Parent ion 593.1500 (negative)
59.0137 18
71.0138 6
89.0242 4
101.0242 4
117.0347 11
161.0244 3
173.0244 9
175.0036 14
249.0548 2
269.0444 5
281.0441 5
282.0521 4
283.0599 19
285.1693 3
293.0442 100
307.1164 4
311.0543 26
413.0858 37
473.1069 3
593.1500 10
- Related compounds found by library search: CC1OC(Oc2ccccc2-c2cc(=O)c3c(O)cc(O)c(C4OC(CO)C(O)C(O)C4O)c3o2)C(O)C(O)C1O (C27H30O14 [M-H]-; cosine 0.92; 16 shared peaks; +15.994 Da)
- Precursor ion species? [M-H]-
- Neutral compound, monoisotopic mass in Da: 594.1585
- Elemental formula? C27H30O15
- Connectivity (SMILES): O=c1cc(-c2ccc(O)cc2)oc2c(C3OC(CO)C(O)C(O)C3OC3OC(CO)C(O)C(O)C3O)c(O)cc(O)c12
- MS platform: Orbitrap ID-X
- CE: merged NCE 20/30/60
